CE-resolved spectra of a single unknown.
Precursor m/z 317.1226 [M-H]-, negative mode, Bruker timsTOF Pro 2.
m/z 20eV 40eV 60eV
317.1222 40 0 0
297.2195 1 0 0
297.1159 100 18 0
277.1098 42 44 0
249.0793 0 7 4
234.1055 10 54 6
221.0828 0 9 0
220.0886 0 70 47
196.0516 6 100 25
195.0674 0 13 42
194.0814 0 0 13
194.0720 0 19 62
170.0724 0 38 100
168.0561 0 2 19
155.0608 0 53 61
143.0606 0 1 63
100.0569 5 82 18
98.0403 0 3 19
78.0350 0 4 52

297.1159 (C16H14FN4O-) is most intense at low collision energy but is overtaken by 170.0724 (C10H8N3-) at high collision energy.
Major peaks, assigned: 297.1159 C16H14FN4O-; 277.1098 C16H13N4O-; 196.0516 C11H6N3O-; 195.0674 C11H7N4-; 170.0724 C10H8N3-; 168.0561 C10H6N3-; 155.0608 C10H7N2-; 100.0569 C5H7FN-. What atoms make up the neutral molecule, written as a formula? C16H16F2N4O. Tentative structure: O=C(Nc1cnc(-c2ccccc2)nc1)N1CCCC1C(F)F.
